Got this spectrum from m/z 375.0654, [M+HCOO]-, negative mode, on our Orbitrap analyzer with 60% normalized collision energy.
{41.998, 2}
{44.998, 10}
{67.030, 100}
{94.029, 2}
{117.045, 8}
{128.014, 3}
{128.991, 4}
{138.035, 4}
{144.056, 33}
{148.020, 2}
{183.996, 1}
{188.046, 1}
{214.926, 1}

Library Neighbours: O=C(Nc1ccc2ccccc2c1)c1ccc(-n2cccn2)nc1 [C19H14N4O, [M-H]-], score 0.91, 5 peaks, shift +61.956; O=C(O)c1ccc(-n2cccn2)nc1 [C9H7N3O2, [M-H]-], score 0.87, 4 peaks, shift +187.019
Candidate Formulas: C16H12ClFN4O (-3.5 ppm), C7H14F4N2O8 (-4.3 ppm), C22H9F3 (+4.7 ppm); 50 CHNOPSFCl formulas within 5 ppm
Formula: C16H12ClFN4O
Groups: amide, benzene ring, pyridine, pyrazole, aryl fluoride, aryl chloride
Smiles: O=C(NCc1ccc(F)c(Cl)c1)c1ccc(-n2cccn2)nc1
